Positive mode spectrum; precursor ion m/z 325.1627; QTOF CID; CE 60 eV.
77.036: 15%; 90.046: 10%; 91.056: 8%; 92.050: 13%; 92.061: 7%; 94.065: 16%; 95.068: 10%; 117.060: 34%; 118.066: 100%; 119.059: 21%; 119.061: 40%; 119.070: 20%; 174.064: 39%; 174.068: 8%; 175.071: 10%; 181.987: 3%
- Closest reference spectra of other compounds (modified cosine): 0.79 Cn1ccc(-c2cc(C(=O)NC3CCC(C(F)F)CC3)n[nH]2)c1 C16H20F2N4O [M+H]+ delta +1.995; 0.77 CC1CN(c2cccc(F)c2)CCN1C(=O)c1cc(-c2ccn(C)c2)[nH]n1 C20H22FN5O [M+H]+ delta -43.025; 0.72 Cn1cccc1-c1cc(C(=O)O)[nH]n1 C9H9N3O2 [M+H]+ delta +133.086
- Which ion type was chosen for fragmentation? [M+Na]+
- Candidate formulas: C16H30OS2 (-1.1 ppm), C16H22N4O2 (-2.6 ppm), C8H24ClFN8O (-3.6 ppm), C14H21F3N4 (+5.5 ppm), C13H23FN4O3 (-6.4 ppm); 18 CHNOPSFCl formulas within 10 ppm
- Provide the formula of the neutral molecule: C16H22N4O2
- What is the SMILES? CCc1ccccc1CNC(=O)Nc1ccn(CCOC)n1
